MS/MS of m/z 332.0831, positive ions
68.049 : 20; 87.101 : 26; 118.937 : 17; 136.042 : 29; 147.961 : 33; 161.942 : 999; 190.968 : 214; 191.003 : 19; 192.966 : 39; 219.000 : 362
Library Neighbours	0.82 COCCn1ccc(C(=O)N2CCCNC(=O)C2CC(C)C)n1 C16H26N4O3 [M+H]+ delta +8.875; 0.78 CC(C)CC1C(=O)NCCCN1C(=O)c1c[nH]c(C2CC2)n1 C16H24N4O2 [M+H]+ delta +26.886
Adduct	[M+H]+
Neutral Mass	331.0757
Candidate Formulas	C13H18ClN3O3S (+0.3 ppm), C19H13N3OS (-6.4 ppm), C13H15ClFN3O4 (+7.0 ppm), C8H18FN5O4S2 (-7.9 ppm); 77 CHNOPSFCl formulas within 10 ppm
Formula	C13H18ClN3O3S
Fragments	219.000 C7H8ClN2O2S+, 190.968 C5H4ClN2O2S+, 161.942 C4HClNO2S+, 147.961 C4H3ClNOS+
Smiles	O=C1NCCCN(C(=O)c2snc(O)c2Cl)C1CC(C)C
Instrument	Bruker timsTOF Pro 2
Collision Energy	40 eV
Ccs	172.8
